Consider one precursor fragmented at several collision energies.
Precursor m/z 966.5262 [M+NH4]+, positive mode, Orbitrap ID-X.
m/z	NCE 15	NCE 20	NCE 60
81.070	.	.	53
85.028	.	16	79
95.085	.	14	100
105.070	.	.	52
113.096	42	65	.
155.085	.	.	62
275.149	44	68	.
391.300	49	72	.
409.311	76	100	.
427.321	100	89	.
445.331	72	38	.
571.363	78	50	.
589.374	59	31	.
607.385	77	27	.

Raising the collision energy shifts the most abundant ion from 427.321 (C28H43O3+) to 95.085 (C7H11+).
Formula: C46H76O20
Smiles: CC(C)=C(C)CC(O)C(C)C1CCC2C3C4OC4C4(O)CC(OC5OC(CO)C(OC6OC(CO)C(OC7OC(CO)C(O)C(O)C7O)C(O)C6O)C(O)C5O)CC(O)C4(C)C3CCC12C
